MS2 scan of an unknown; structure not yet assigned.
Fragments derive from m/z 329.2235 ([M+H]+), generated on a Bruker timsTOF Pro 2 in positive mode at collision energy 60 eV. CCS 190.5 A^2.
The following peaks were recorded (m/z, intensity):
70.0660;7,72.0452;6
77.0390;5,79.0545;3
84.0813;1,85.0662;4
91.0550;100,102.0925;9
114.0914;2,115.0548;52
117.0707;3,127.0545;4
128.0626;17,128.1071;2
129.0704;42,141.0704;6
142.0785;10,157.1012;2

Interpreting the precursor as [M+H]+ gives M = 329.2235 - 1.0073, i.e. 328.2162 Da.
Candidate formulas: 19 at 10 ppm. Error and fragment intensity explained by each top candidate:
C20H28N2O2 +3.5 ppm, 95%
C13H25FN8O +8.2 ppm, 57%
C25H28 -8.8 ppm, 89%
Under C20H28N2O2, m/z 70.0660 reads as C4H8N+; under C25H28 it has no valid formula.
Most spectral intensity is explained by C20H28N2O2; it sits at +3.5 ppm with RDBE 8.
Main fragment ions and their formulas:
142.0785 C11H10+, loss of C9H19N2O2
129.0704 C10H9+, loss of C10H20N2O2
128.0626 C10H8+, loss of C10H21N2O2
115.0548 C9H7+, loss of C11H22N2O2
91.0550 C7H7+, loss of C13H22N2O2; benzyl/tropylium
Structural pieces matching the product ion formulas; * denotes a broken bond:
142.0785 *CCC(*)C=Cc1ccccc1
129.0704 *CC(*)C=Cc1ccccc1
128.0626 *CC(*)C=Cc1ccccc1
115.0548 *C(*)C=Cc1ccccc1
The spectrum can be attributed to 2,2-dimethyl-N-{3-oxo-3-[2-(2-phenylethenyl)pyrrolidin-1-yl]propyl}propanamide, C20H28N2O2, CC(C)(C)C(=O)NCCC(=O)N1CCCC1C=Cc1ccccc1.
